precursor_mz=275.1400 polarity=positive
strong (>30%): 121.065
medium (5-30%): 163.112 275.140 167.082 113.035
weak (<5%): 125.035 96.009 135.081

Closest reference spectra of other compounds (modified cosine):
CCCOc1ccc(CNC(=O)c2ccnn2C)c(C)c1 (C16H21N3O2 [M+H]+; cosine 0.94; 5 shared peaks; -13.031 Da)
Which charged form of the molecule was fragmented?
[M+H]+
Possible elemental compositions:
C13H23O4P (-2.5 ppm), C7H20ClFN6O2 (+2.5 ppm), C14H23ClO3 (-3.1 ppm), C15H18N2O3 (+3.6 ppm), C10H16F2N6O (-9.6 ppm); 20 CHNOPSFCl formulas within 10 ppm
What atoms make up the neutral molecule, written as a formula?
C15H18N2O3
Major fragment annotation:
167.082 C8H11N2O2+, 163.112 C11H15O+, 121.065 C8H9O+
Which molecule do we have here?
N-[3-(4-methoxyphenyl)-2-methylpropyl]-1,2-oxazole-3-carboxamide
Propose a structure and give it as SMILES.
COc1ccc(CC(C)CNC(=O)c2ccon2)cc1
MS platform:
Bruker timsTOF Pro 2
Energy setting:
20 eV
